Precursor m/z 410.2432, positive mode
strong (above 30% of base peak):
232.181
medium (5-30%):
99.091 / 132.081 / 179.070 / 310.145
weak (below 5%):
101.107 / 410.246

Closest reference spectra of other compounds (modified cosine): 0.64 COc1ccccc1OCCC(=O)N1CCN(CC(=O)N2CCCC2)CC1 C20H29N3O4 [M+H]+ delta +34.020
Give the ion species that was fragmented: [M+H]+
Molecule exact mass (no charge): 409.2365
Molecular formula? C24H31N3O3
Seeing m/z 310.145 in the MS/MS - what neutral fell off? C5H12N2
Which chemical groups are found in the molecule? amide, phenol, tertiary amine, benzene ring, piperazine
Q: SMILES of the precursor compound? CC(C)c1cc(C(=O)N2Cc3ccc(CN4CCN(C)CC4)cc3C2)c(O)cc1O
What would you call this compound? Onalespib
Instrument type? Orbitrap ID-X
CE: NCE 30
